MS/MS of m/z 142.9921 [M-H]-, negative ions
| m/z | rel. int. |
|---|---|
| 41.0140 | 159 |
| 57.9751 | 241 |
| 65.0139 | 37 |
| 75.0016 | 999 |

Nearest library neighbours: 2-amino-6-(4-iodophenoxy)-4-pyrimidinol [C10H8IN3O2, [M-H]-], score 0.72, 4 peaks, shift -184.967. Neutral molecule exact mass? 143.9993. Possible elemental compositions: C4H4N2O2S (+0.2 ppm), C3H6ClFO3 (+3.0 ppm). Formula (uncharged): C4H4N2O2S. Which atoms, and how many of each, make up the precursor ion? C4H3N2O2S-. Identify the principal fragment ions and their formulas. 75.0016 CH3N2S-, 57.9751 CNS-, 41.0140 CHN2-. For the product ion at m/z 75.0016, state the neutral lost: C3O2. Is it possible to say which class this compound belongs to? Organoheterocyclic compounds / Diazines. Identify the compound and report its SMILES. O=C1CC(=O)NC(S)=N1. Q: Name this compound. 2-THIOBARBITURIC ACID. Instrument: Orbitrap ID-X. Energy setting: NCE 60%.
